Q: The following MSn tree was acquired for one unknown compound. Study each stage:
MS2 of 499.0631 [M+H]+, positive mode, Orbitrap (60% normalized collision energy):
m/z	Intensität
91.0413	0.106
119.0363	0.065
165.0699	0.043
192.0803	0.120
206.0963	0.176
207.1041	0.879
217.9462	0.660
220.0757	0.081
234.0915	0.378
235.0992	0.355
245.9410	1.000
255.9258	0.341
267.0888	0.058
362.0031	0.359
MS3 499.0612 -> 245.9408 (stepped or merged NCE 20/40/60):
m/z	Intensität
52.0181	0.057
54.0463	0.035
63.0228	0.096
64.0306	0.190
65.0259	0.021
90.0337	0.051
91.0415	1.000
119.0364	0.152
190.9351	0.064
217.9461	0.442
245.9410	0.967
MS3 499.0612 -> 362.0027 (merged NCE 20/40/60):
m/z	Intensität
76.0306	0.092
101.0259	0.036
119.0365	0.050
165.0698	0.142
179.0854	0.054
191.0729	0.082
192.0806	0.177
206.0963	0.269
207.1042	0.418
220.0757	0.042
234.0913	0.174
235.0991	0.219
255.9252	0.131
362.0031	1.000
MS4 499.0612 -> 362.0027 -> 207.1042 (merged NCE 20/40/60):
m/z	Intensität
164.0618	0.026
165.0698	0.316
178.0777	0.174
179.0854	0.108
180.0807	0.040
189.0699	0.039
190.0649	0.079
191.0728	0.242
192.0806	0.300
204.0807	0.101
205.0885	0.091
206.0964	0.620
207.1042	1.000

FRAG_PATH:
C22H20IN4O2+ -(C15H15N3O)-> C7H5INO+
C22H20IN4O2+ -(C6H7N3O)-> C16H13INO+ -(CIO)-> C15H13N+
1. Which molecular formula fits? C22H19IN4O2
2. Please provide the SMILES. Cc1ccc(C2Nc3ccc(I)cc3C(=O)N2NC(=O)c2ccncc2)c(C)c1
